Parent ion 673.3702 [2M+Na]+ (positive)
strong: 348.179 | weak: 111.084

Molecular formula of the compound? C18H23N5O
Fragment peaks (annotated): 348.179 C18H23N5NaO+
MS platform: Bruker timsTOF Pro 2
CE: stepped 20/40/60 eV
CCS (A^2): 257.9
